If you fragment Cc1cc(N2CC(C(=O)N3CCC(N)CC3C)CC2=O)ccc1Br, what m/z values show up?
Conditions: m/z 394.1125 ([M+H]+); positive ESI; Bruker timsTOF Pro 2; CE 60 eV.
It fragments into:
- 252.0005;0.03
- 197.9922;1.00
- 196.9699;0.02
- 195.9764;0.09
- 173.0838;0.06
- 168.9649;0.13
- 145.0903;0.05
- 144.0813;0.22
- 137.0720;0.04
- 130.0654;0.08
- 119.0738;0.32
- 118.0655;0.15
- 100.0406;0.03
- 98.0970;0.22
- 91.0556;0.08
- 90.0486;0.03
- 89.0399;0.03
- 81.0711;0.02
Ion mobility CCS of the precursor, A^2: 191.3
